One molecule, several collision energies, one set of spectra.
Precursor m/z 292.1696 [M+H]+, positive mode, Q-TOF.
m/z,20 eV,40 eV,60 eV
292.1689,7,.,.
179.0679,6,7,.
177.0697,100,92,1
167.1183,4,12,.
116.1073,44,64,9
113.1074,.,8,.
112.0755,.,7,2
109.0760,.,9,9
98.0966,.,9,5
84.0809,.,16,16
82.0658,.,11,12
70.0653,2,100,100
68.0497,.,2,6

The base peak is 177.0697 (C6H13N2O2S+) when the collision energy is low and 70.0653 (C4H8N+) when it is high.
Fragments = 177.0697 C6H13N2O2S+, 116.1073 C6H14NO+, 84.0809 C5H10N+, 82.0658 C5H8N+, 70.0653 C4H8N+
Formula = C12H25N3O3S
Smiles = C1OC(C)CN(S(=O)(=O)N2CCCC2CNC)C1C
